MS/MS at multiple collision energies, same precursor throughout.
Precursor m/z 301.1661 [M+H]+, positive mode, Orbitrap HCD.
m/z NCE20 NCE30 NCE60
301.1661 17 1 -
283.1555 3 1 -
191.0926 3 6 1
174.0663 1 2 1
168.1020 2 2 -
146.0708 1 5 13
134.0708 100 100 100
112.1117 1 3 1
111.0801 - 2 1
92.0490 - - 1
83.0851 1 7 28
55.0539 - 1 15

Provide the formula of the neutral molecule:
C16H20N4O2
Resolved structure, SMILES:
O=C(CNC(=O)C1CCCCC1)Nc1nc2ccccc2[nH]1
